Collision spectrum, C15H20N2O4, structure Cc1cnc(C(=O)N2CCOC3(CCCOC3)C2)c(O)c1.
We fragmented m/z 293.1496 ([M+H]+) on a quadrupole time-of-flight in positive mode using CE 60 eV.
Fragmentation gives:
large (over 30%): [80.0504	108.0451]
medium (5 to 30%): [77.0399	79.0549	94.0660	96.0818	97.0655	135.0556]
small (up to 5%): [74.0611	114.0924	126.0556	136.0397]
